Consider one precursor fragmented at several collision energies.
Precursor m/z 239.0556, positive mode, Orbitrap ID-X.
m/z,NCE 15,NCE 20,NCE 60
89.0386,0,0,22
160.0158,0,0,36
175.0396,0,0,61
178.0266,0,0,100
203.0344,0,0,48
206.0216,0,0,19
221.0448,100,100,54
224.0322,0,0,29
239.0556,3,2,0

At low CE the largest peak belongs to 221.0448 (C11H9O5+); by high CE, 178.0266 (C9H6O4+) is largest.
1. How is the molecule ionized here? [M+H]+
2. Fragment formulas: 224.0322 C10H8O6+; 221.0448 C11H9O5+; 206.0216 C10H6O5+; 203.0344 C11H7O4+; 178.0266 C9H6O4+; 175.0396 C10H7O3+; 160.0158 C9H4O3+; 89.0386 C7H5+
3. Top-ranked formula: C11H10O6
4. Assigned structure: COc1cc2c(c(O)c1C(=O)O)C(=O)OCC2
